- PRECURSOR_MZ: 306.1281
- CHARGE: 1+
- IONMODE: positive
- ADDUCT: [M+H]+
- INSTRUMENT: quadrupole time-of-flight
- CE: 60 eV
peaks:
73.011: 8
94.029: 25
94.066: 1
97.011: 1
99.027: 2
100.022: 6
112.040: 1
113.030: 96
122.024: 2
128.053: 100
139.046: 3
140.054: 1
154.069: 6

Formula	C15H19N3O2S
Smiles	CCc1nc(C)c(C(C)N(C)C(=O)c2ncccc2O)s1
